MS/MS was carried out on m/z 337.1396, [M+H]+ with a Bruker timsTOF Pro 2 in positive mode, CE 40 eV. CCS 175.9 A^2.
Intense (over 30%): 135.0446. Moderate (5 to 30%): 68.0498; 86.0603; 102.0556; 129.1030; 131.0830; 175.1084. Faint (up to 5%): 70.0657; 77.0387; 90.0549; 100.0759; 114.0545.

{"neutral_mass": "336.1321", "diagnostic_ions": "135.0446 = methylenedioxybenzyl or methoxybenzoyl; 77.0387 = phenyl; 70.0657 = pyrrolinium (proline/pyrrolidine immonium)", "formula": "C16H20N2O6", "smiles": "c1c(CC(=O)N2CC(O)C(N(C)CC(=O)O)C2)ccc2c1OCO2"}
